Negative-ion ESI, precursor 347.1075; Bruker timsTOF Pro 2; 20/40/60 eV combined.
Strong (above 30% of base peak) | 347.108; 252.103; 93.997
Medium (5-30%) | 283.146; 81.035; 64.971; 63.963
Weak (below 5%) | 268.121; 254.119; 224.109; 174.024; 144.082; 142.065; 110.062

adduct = [M-H]-
neutral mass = 348.1144
precursor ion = C17H19N2O4S-
formula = C17H20N2O4S
groups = amide, sulfonamide, benzene ring, furan
smiles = CNS(=O)(=O)c1cc(C(=O)NCC2(c3ccccc3)CC2)c(C)o1
